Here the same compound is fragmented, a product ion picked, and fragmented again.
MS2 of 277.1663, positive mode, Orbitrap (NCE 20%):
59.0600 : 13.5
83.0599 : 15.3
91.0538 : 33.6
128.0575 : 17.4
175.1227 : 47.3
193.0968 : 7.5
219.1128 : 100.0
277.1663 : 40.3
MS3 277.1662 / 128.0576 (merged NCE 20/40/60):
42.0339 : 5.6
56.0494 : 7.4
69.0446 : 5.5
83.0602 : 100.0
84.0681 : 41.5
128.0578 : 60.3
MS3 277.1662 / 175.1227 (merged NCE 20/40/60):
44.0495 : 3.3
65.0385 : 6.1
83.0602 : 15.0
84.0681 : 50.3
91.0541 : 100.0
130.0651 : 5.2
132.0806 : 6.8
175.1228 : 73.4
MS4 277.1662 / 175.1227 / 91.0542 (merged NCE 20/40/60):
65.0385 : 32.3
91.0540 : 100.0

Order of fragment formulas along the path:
C14H21N4O2+, minus C9H13N2 gives C5H8N2O2+
C14H21N4O2+, minus C3H6N2O2 gives C11H15N2+, minus C4H8N2 gives C7H7+
Adduct	[M+NH4]+
Formula	C14H17N3O2
Smiles	N#CCC1CNCCN1C(=O)OCc1ccccc1
